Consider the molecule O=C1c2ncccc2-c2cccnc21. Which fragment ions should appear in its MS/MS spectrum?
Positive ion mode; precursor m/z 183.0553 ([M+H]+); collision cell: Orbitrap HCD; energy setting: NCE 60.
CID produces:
INTENSE, over 30% | 128.0495 155.0604 [C10H7N2+] 183.0555 [C11H7N2O+]
MODERATE, 5 to 30% | 78.0338 [C5H4N+] 91.0542 95.0491 96.0444 119.0491 129.0447
FAINT, up to 5% | 101.0386 153.0449 [C10H5N2+]
